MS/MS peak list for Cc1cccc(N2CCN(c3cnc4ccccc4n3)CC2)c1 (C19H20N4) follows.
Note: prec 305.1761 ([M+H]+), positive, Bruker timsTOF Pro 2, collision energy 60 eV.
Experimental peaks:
#Ion m/z|rel. int.|assignment
65.039|47|
75.023|44|C6H3+
77.039|110|C6H5+
91.054|597|C7H7+
102.034|687|C7H4N+
104.050|71|C7H6N+
106.065|59|C7H8N+
115.055|75|C9H7+
117.058|124|C8H7N+
118.065|999|C8H8N+
119.072|512|C8H9N+
129.045|926|C8H5N2+
132.081|85|C9H10N+
134.097|176|C9H12N+
145.076|270|C9H9N2+
170.072|54|C10H8N3+
172.087|209|C10H10N3+
